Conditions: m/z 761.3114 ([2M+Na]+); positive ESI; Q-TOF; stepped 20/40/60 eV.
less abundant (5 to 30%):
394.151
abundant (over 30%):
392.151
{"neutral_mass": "369.1610", "formula": "C18H27NO5S", "fragments": "392.151 C18H27NNaO5S+"}
